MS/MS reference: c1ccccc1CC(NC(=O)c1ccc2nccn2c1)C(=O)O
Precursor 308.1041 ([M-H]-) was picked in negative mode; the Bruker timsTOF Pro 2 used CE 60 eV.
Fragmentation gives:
#MZ	Intensity
117.046	100
116.050	56
118.067	42
91.030	17
119.062	14
147.057	9
91.055	7
101.039	5
147.065	4
142.042	4
115.043	3
115.053	2
92.027	2
144.045	2
144.056	2
Collision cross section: 174.5
